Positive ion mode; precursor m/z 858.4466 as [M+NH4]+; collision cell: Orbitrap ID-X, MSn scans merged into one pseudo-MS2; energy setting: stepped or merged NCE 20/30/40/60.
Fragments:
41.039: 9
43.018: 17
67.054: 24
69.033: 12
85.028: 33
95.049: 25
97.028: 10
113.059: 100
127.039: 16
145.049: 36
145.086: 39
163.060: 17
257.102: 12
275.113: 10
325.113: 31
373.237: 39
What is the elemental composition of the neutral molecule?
C42H64O17
Please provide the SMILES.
COC1CC(OC2CCC3(C)C(CCC45CCC(C6=CC(=O)OC6)C(C)(CCC43)C5=O)C2)OC(C)C1OC1OC(COC2OC(CO)C(O)C(O)C2O)C(O)C(O)C1O
